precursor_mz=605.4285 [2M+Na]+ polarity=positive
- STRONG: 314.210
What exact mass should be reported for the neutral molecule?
291.2198
Based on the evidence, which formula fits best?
C18H29NO2
Compute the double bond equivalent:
5
Instrument:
Bruker timsTOF Pro 2
Collision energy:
40 eV
CCS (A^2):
249.5
